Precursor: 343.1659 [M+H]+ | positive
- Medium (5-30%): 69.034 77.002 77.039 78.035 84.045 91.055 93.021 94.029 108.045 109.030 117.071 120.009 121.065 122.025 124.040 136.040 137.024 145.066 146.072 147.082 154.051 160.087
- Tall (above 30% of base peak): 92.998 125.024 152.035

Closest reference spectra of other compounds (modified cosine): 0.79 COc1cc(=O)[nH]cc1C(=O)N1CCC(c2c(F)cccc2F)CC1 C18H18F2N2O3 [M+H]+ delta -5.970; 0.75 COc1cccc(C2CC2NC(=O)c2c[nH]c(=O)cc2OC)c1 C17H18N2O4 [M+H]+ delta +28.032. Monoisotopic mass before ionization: 342.1580. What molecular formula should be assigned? C19H22N2O4. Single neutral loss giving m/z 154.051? C12H15NO. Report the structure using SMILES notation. c1(=O)cc(OC)c(C(=O)N2CCC(c3cccc(OC)c3)CC2)c[nH]1. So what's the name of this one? 4-methoxy-5-[4-(3-methoxyphenyl)piperidine-1-carbonyl]-1,2-dihydropyridin-2-one. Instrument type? Bruker timsTOF Pro 2. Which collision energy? 60 eV. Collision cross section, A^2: 193.2.
